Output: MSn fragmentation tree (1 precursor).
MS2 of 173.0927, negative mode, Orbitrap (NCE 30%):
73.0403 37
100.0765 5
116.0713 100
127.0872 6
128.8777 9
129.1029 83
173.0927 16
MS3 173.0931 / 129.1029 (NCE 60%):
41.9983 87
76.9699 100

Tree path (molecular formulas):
C7H13N2O3-, minus CO2 gives C6H13N2O-
The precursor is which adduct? [M-H]-
From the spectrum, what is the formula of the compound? C7H14N2O3
Is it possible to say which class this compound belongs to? Organic acids and derivatives > Carboxylic acids and derivatives > Amino acids, peptides, and analogues
Structure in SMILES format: CC(C)C(NC(=O)CN)C(=O)O
Known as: Glycyl-L-valine
